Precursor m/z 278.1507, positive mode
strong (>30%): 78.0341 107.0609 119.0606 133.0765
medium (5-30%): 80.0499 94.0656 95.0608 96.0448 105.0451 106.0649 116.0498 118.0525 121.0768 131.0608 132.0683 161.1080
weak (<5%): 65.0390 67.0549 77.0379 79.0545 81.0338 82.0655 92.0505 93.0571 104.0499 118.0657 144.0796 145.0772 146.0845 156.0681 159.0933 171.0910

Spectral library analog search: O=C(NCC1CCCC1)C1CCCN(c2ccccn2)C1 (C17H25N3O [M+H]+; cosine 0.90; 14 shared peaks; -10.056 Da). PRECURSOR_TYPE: [M+H]+. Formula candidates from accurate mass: C14H19N3O3 (+2.8 ppm), C13H24ClNO3 (-3.8 ppm), C12H16FN7 (-6.1 ppm), C9H19F4N3O2 (+7.5 ppm); 12 CHNOPSFCl formulas within 10 ppm. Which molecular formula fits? C14H19N3O3. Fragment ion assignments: 133.0765 C8H9N2+; 107.0609 C6H7N2+; 78.0341 C5H4N+. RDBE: 7. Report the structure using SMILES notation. O=C(O)CCNC(=O)C1CCCN(c2ccccn2)C1. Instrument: Bruker timsTOF Pro 2. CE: 60 eV. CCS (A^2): 162.2.
